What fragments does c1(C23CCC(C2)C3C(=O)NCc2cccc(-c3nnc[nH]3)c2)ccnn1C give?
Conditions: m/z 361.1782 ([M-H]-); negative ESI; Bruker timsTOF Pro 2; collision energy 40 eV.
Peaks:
| m/z | Intensität % | Zuordnung |
| ---: | ---: | ---: |
| 95.062 | 6 | C5H7N2- |
| 144.056 | 10 | C8H6N3- |
| 145.077 | 2 | C9H9N2- |
| 146.085 | 2 | C9H10N2- |
| 147.092 | 2 | C9H11N2- |
| 157.065 | 15 |  |
| 161.108 | 34 | C10H13N2- |
| 169.052 | 2 |  |
| 171.068 | 38 | C9H7N4- |
| 173.083 | 7 | C9H9N4- |
| 196.088 | 3 |  |
| 199.063 | 100 | C10H7N4O- |
| 225.078 | 3 | C12H9N4O- |
| 239.094 | 13 | C13H11N4O- |
| 361.180 | 15 | C20H21N6O- |
